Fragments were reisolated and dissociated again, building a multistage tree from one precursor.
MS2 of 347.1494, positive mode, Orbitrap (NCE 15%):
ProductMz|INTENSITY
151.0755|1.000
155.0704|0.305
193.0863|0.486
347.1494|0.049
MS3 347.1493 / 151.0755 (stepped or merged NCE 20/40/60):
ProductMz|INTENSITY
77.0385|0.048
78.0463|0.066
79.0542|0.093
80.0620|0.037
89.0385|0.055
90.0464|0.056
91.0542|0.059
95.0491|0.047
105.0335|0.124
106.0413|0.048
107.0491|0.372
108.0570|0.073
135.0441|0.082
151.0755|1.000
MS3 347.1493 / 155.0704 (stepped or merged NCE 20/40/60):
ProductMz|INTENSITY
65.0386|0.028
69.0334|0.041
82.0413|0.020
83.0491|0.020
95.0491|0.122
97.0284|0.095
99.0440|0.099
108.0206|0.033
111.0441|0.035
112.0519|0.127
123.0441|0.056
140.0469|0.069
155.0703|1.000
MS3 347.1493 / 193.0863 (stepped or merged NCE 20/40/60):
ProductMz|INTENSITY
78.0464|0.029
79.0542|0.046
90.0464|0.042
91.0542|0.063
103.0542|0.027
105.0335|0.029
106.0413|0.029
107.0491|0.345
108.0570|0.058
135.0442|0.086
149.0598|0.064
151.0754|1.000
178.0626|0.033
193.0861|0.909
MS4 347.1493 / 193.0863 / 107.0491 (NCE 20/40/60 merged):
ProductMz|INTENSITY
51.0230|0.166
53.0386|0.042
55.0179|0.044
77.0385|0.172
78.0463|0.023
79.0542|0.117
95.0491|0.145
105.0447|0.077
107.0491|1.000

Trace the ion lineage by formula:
C19H23O6+, minus C10H12O4 gives C9H11O2+
C19H23O6+, minus C11H12O3 gives C8H11O3+
C19H23O6+, minus C8H10O3 gives C11H13O3+, minus C4H6O2 gives C7H7O+
Which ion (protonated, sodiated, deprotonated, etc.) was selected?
[M+H]+
What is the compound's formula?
C19H22O6
Structure, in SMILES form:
COc1cc(O)c(C(=O)CCc2ccc(OC)c(OC)c2)c(OC)c1
Any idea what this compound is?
3-(3,4-dimethoxyphenyl)-1-(2-hydroxy-4,6-dimethoxyphenyl)propan-1-one
